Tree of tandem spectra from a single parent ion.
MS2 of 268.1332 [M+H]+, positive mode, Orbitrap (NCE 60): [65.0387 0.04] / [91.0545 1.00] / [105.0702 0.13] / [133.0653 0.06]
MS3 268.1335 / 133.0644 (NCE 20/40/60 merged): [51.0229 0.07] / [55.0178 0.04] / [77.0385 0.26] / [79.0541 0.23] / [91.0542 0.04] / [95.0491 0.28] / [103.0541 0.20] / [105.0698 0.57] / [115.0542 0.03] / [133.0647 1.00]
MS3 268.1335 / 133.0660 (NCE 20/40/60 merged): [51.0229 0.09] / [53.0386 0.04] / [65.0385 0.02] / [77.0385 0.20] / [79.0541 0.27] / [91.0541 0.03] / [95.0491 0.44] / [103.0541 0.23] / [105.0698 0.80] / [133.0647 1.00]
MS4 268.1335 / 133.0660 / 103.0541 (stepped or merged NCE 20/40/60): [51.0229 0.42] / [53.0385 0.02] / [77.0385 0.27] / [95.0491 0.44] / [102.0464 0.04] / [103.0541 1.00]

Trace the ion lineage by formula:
C17H18NO2+, minus C8H9NO gives C9H9O+
Formula	C17H17NO2
Smiles	C1(C(=O)NCc2ccccc2)CCOc2ccccc21
